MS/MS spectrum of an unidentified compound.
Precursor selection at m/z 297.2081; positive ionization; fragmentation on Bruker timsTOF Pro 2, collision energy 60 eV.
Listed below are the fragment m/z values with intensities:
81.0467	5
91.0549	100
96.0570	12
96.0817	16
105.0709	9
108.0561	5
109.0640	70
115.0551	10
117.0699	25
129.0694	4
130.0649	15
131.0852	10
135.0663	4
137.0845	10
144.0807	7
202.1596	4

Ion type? [M+H]+. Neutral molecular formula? C18H24N4. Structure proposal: CC1(C)CCN(Cc2nccc(N)n2)CC1c1ccccc1.
